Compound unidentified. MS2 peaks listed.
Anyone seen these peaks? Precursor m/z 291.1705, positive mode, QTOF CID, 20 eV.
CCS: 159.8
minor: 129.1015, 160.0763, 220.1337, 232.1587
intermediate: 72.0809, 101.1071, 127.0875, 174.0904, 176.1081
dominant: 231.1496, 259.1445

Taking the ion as [M+H]+, the neutral mass is 291.1705 - 1.0073 = 290.1632 Da.
Elemental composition C16H22N2O3 (+0.6 ppm, RDBE 7), picked from 15 formulas within 10 ppm.
Here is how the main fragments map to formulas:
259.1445 C15H19N2O2+, loss of methanol (CH4O)
231.1496 C14H19N2O+, loss of C2H4O2
176.1081 C11H14NO+, loss of C5H9NO2
174.0904 C11H12NO+, loss of C5H11NO2
127.0875 C6H11N2O+, loss of C10H12O2
Substructure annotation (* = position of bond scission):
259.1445 *Cc1cccc(CC(=O)N2CCCNC(=O)C2C)c1
127.0875 *N1CCCNC(=O)C1C
Correct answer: C1(C)C(=O)NCCCN1C(=O)Cc1cccc(COC)c1 with formula C16H22N2O3
